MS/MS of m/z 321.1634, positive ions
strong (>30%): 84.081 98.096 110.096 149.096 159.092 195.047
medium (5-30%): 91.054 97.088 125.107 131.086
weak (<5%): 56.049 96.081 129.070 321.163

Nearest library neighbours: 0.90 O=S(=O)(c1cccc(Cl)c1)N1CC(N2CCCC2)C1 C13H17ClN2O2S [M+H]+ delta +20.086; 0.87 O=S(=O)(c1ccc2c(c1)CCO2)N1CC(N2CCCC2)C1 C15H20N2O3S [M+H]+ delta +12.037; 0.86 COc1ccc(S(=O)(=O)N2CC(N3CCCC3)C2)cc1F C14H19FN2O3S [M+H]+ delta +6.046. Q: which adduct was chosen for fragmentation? [M+H]+. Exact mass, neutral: 320.1558. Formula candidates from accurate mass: C17H24N2O2S (+0.9 ppm), C25H20 (-1.2 ppm), C14H22F2N2O4 (+4.2 ppm); 17 CHNOPSFCl formulas within 5 ppm. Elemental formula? C17H24N2O2S. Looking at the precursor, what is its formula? C17H25N2O2S+. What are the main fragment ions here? 195.047 C10H11O2S+; 131.086 C10H11+; 125.107 C7H13N2+; 110.096 C7H12N+; 98.096 C6H12N+; 97.088 C6H11N+; 91.054 C7H7+; 84.081 C5H10N+. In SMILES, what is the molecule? c12cc(S(=O)(=O)N3CC(N4CCCC4)C3)ccc1CCCC2. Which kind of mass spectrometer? Orbitrap ID-X. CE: 45% (normalized).
